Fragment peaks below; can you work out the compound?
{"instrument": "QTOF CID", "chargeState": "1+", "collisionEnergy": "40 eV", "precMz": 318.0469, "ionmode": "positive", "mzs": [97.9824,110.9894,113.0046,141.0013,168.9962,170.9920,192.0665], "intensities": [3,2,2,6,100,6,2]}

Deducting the [M+H]+ adduct from the precursor gives 318.0469 - 1.0073 = 317.0396 Da.
Note: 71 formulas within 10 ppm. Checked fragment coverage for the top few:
C10H9F2N5O3S +0.7 ppm, 100%
C12H15NO5S2 +1.4 ppm, 100%
C15H12ClN3OS +2.1 ppm, 100%
C14H12N3O2PS +2.6 ppm, 100%
C13H11N5OS2 -2.8 ppm, 100%
Fragments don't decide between C12H15NO5S2 and C13H11N5OS2 here. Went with C12H15NO5S2 (+1.4 ppm, RDBE 6).
The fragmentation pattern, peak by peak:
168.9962 C7H5O3S+, loss of C5H11NO2S
141.0013 C6H5O2S+, loss of C6H11NO3S
97.9824 C4H2OS+, loss of C8H14NO4S
These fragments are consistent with methyl 5-[(1,1-dioxo-1lambda6-thiolan-3-yl)(methyl)carbamoyl]thiophene-2-carboxylate, C12H15NO5S2 (COC(=O)c1ccc(C(=O)N(C)C2CCS(=O)(=O)C2)s1).
